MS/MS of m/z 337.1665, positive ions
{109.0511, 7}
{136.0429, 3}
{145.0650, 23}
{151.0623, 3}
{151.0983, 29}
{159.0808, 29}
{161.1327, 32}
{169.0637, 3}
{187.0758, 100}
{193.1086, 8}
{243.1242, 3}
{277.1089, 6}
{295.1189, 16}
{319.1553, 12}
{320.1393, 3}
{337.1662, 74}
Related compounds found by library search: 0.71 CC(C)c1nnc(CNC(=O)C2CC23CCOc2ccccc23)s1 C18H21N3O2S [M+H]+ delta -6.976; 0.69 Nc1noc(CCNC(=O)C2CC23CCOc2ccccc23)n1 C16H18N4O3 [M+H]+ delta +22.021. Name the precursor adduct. [M+H]+. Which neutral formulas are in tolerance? C13H25ClF4N2O (+0.2 ppm), C19H20N4O2 (+1.8 ppm), C16H30ClO3P (-8.6 ppm), C12H25N4O5P (+8.8 ppm), C13H24F4O5 (+9.6 ppm); 44 CHNOPSFCl formulas within 10 ppm. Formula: C19H20N4O2. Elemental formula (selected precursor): C19H21N4O2+. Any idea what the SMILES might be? CC(C)n1cc(C#N)c(NC(=O)C2CC23CCOc2ccccc23)n1. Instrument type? Bruker timsTOF Pro 2. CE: 20 eV. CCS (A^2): 191.5.
